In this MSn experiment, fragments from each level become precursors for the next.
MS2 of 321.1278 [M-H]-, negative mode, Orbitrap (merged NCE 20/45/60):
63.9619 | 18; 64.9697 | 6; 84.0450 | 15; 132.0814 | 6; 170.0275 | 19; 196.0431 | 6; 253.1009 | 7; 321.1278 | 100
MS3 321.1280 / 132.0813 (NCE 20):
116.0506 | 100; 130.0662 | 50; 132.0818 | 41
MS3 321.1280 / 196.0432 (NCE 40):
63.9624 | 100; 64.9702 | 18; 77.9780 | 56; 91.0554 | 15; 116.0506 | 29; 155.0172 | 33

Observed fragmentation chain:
C16H21N2O3S-, minus C7H11NO3S gives C9H10N-
C16H21N2O3S-, minus C7H11NO gives C9H10NO2S-
Provide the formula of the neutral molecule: C16H22N2O3S
Annotation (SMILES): c1ccc(C)c(S(=O)(=O)NC2CCN(C(=O)C3CC3)CC2)c1
